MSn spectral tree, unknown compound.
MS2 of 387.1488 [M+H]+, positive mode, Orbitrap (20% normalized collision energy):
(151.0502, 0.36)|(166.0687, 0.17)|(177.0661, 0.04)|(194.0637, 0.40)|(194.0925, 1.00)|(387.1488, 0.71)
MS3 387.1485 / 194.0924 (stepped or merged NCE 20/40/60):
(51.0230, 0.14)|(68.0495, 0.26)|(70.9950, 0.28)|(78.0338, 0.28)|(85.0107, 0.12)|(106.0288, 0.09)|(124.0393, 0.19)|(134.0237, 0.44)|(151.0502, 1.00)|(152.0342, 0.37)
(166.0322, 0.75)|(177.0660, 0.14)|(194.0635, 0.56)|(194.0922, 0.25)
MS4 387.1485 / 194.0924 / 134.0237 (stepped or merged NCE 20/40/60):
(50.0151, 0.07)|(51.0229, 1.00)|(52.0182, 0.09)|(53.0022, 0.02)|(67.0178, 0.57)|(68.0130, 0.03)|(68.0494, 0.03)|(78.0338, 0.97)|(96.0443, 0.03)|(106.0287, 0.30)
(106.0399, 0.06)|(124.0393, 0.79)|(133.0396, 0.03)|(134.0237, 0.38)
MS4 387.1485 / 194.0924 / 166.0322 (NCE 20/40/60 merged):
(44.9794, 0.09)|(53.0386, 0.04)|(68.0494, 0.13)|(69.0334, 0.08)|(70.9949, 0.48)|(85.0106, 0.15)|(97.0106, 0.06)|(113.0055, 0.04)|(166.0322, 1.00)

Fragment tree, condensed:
C19H23N4O3S+, minus C10H11NOS gives C9H12N3O2+, minus C2H8N2 gives C7H4NO2+
Q: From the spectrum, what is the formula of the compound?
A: C19H22N4O3S
Q: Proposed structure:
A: C12CC(CN1C(=O)Cc1sc(C3CCC3)nc1C)C2c1ocnc1C(N)=O
